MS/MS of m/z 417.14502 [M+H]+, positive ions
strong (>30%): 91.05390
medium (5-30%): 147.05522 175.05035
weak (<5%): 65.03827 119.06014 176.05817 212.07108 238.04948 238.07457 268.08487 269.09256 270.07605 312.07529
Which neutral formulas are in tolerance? C17H25F5N2S2 (-0.5 ppm), C24H20N2O5 (+1.3 ppm), C11H26Cl2N10OS (-2.7 ppm), C19H26ClF5S (+3.3 ppm), C14H26F2N4O4S2 (+3.3 ppm); 99 CHNOPSFCl formulas within 5 ppm. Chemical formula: C24H20N2O5. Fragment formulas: 268.08487 C15H12N2O3+; 175.05035 C9H7N2O2+; 147.05522 C8H7N2O+; 91.05390 C7H7+; 65.03827 C5H5+. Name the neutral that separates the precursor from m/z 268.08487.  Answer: C9H9O2. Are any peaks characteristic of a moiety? 91.05390 = benzyl/tropylium. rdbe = 16. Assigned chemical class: Organoheterocyclic compounds > Azoles > Pyrazoles. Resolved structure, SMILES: COC(=O)c1ccc(Oc2cn[nH]c2-c2ccc(OCc3ccccc3)cc2O)cc1. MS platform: Orbitrap ID-X. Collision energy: NCE 60%.
